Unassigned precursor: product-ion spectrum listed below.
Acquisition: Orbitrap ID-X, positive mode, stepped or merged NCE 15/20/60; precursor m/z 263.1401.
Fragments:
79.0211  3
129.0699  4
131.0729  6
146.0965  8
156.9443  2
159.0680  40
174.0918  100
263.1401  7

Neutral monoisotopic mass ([M+H]+): 263.1401 - 1.0073 = 262.1328 Da
Got 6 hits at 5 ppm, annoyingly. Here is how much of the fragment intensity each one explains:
C7H18N8OS +1.5 ppm, 2%
C12H23O4P -2.2 ppm, 0%
C13H23ClO3 -2.9 ppm, 0%
C14H18N2O3 +4.1 ppm, 97%
m/z 174.0918 cannot arise from C7H18N8OS, but from C14H18N2O3 it is readily C11H12NO+.
Most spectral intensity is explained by C14H18N2O3; it sits at +4.1 ppm with RDBE 7.
So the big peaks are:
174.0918 C11H12NO+, loss of C3H7NO2
159.0680 C10H9NO+, loss of C4H10NO2
146.0965 C10H12N+, loss of C4H7NO3
131.0729 C9H9N+, loss of C5H10NO3
129.0699 C10H9+, loss of C4H10N2O3
Give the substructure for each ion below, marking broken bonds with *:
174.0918 *CCc1c(C)[nH]c2ccc(O)cc12
159.0680 *Cc1c(C)[nH]c2ccc(O)cc12
146.0965 *Cc1c(C)[nH]c2ccc(*)cc12
131.0729 *c1ccc2[nH]c(C)c(*)c2c1
The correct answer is SPR inhibitor 3, C14H18N2O3, SMILES COCC(=O)NCCc1c(C)[nH]c2ccc(O)cc12.
What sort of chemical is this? Indoles and derivatives / Tryptamines and derivatives
